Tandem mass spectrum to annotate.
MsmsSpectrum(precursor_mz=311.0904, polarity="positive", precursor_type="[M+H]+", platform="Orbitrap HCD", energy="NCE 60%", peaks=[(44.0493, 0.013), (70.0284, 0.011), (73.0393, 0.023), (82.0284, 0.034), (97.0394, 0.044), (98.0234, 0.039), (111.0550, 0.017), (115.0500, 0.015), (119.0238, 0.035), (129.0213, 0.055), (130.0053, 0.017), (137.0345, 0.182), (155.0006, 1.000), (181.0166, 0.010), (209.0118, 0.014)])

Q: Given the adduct [M+H]+, what is the neutral mass? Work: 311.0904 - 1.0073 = 310.0831 Da.
5 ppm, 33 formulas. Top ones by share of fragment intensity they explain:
C12H15N4O4P +0.1 ppm, 100%
C13H15ClN4O3 -0.5 ppm, 100%
C11H11FN6O4 +1.7 ppm, 100%
Spectrum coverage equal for C13H15ClN4O3 and C12H15N4O4P. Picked C13H15ClN4O3, -0.5 ppm, RDBE 8.
Product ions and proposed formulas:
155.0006 C6H4ClN2O+, loss of C7H12N2O2
137.0345 C6H5N2O2+, loss of C7H11ClN2O
129.0213 C5H6ClN2+, loss of C8H10N2O3
119.0238 C6H3N2O+, loss of C7H13ClN2O2
98.0234 C4H4NO2+, loss of C9H12ClN3O
97.0394 C4H5N2O+, loss of C9H11ClN2O2
82.0284 C4H4NO+, loss of C9H12ClN3O2
Likely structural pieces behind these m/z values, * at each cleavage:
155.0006 *C(=O)Nc1cncc(Cl)c1
129.0213 *Nc1cncc(Cl)c1
119.0238 *C(=O)Nc1cncc(*)c1
98.0234 *C1CC(=O)N(*)C1=O
Pretty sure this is CC(C)N1C(=O)CC(NC(=O)Nc2cncc(Cl)c2)C1=O - formula checks out as C13H15ClN4O3.
